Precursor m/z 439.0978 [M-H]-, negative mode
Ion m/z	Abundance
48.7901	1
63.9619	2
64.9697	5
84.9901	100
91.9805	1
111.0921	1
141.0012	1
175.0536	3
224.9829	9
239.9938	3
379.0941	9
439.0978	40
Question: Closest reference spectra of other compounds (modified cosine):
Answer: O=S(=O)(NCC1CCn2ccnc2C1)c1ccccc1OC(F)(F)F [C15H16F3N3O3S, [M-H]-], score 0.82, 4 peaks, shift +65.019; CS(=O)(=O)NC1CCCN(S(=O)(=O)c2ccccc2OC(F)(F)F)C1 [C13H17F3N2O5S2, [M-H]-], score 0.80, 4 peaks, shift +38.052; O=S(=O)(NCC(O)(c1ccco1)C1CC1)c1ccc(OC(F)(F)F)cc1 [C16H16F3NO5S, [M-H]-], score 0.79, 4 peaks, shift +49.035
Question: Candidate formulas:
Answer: C17H23F3N2O4S2 (-0.1 ppm), C18H27F2O4PS2 (-1.3 ppm), C16H19ClFN8O2P (+2.2 ppm), C14H16F4N6O6 (-3.8 ppm); 159 CHNOPSFCl formulas within 5 ppm
Question: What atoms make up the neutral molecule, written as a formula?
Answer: C17H23F3N2O4S2
Question: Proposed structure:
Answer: O=S(=O)(NCC1(N2CCSCC2)CCOCC1)c1ccccc1OC(F)(F)F
Question: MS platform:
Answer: Orbitrap ID-X
Question: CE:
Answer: stepped or merged NCE 20/45/60
